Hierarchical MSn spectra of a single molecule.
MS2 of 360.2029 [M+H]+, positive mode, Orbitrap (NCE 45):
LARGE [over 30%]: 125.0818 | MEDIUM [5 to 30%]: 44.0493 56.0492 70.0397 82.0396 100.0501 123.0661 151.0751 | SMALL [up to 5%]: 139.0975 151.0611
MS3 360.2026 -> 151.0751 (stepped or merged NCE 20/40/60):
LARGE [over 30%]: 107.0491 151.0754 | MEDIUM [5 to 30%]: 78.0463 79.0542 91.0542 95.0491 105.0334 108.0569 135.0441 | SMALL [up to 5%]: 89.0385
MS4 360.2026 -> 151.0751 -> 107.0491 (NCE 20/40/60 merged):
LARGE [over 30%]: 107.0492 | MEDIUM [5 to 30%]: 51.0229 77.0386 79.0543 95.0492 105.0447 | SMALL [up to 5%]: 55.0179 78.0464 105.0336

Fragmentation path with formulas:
C18H26N5O3+ -(C9H15N5O)-> C9H11O2+ -(C2H4O)-> C7H7O+
Question: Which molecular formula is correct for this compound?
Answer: C18H25N5O3
Question: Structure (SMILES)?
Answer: COc1ccc(CC(C)CNC(=O)N2CCn3cnnc3C2)cc1OC
